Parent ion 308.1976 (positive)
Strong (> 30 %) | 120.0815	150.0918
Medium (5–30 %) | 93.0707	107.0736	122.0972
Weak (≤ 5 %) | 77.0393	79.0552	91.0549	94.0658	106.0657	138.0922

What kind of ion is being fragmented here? [M+H]+
Formula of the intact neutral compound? C16H25N3O3
Annotated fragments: 150.0918 C9H12NO+; 138.0922 C8H12NO+; 122.0972 C8H12N+; 120.0815 C8H10N+; 107.0736 C7H9N+
Can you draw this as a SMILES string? COc1nc(C)cc(C)c1CN1CCCC(O)(CC(N)=O)C1
Instrument: Bruker timsTOF Pro 2
Energy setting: 40 eV
Collision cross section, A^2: 170.7
